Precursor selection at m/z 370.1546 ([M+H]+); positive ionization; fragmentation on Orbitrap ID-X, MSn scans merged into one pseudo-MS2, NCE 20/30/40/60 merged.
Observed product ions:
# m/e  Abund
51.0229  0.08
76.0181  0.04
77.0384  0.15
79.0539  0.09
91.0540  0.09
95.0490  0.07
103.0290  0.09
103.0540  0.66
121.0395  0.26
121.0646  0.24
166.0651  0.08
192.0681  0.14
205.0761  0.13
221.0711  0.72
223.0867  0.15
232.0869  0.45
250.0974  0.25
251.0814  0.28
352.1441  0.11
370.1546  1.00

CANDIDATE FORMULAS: C15H23N5O4S (+0.7 ppm), C23H19N3O2 (-1.1 ppm), C10H24ClN9O2S (+3.0 ppm), C11H22F2N7O3P (-4.5 ppm); 39 CHNOPSFCl formulas within 5 ppm
FORMULA: C23H19N3O2
PRECURSOR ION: C23H20N3O2+
FRAGMENTS: 251.0814 C15H11N2O2+, 250.0974 C15H12N3O+, 232.0869 C15H10N3+, 221.0711 C14H9N2O+, 121.0646 C8H9O+, 121.0395 C6H5N2O+, 103.0540 C8H7+, 77.0384 C6H5+
SMILES: c1ccc(C2COC(c3cccc(C4=NC(c5ccccc5)CO4)n3)=N2)cc1
